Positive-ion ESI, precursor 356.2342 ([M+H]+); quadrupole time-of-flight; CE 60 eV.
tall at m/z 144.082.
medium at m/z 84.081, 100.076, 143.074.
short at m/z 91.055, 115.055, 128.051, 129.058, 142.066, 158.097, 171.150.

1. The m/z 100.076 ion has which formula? C5H10NO+
2. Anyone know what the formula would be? C21H29N3O2
3. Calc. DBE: 9
4. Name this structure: 3-(5-methyl-1H-indol-3-yl)-1-{3-[(morpholin-4-yl)methyl]pyrrolidin-1-yl}propan-1-one
5. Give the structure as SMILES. Cc1ccc2[nH]cc(CCC(=O)N3CCC(CN4CCOCC4)C3)c2c1
